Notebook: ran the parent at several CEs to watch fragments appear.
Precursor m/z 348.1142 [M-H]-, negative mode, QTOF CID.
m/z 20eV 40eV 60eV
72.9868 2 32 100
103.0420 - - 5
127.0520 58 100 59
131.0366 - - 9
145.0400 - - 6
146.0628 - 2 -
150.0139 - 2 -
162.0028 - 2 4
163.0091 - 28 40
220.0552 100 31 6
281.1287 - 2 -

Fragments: 220.0552 C10H10N3OS-; 127.0520 C5H7N2O2-
Formula: C15H19N5O3S
Smiles: CCNC(=O)CNC(=O)Nc1nnc(Cc2cccc(OC)c2)s1
